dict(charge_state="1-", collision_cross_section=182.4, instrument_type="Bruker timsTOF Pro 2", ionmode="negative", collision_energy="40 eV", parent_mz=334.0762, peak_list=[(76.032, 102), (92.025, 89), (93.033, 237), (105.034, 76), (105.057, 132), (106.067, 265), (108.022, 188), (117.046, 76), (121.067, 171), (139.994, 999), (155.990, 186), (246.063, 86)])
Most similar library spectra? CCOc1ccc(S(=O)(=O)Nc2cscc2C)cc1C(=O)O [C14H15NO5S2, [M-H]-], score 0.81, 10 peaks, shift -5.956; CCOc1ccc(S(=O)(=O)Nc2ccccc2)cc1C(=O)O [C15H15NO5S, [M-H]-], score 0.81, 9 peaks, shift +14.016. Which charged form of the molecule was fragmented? [M-H]-. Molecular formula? C16H17NO5S. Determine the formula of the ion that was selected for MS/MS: C16H16NO5S-. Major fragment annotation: 139.994 C6H4O2S-, 121.067 C8H9O-, 108.022 C6H4O2-, 106.067 C7H8N-, 105.034 C7H5O-, 93.033 C6H5O-, 76.032 C6H4-. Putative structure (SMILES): CCOc1ccc(S(=O)(=O)Nc2ccc(C)cc2)cc1C(=O)O. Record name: 2-ethoxy-5-[(4-methylphenyl)sulfamoyl]benzoic acid.
